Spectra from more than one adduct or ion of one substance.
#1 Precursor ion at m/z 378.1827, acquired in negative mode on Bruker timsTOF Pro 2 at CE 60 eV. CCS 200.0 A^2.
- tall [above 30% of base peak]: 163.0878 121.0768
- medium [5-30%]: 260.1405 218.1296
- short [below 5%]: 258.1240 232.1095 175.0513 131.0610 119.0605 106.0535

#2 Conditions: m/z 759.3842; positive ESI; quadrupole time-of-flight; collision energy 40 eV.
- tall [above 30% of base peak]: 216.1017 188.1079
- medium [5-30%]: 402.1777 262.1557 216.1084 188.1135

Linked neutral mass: 379.1900 from 378.1827 as [M-H]-; 379.1885 from 759.3842 as [2M+H]+
Identify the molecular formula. C22H25N3O3. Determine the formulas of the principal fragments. from the [M-H]- precursor, 260.1405 C14H18N3O2-, 218.1296 C12H16N3O-, 163.0878 C9H11N2O-, 121.0768 C7H9N2-, 106.0535 C6H6N2-. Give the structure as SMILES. O=C(Cc1ccccc1)N1CCCC1C(=O)Nc1cccc(N(C)C(C)=O)c1.
